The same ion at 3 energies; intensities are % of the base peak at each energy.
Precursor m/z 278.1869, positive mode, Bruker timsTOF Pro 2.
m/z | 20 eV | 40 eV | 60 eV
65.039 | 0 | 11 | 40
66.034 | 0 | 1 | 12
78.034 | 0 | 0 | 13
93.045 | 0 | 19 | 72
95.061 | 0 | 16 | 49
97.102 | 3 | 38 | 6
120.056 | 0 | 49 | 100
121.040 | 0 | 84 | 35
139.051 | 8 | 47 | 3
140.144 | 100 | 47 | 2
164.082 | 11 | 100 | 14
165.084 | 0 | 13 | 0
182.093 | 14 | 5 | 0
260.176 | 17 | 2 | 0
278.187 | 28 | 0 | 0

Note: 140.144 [C9H18N+] is the top peak at low CE, replaced by 120.056 [C6H6N3+] once the energy is high.
What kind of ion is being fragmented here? [M+H]+
Which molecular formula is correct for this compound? C15H23N3O2
Proposed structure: Cc1ccc(C(=O)N(CCO)CC2CCCCC2)nn1
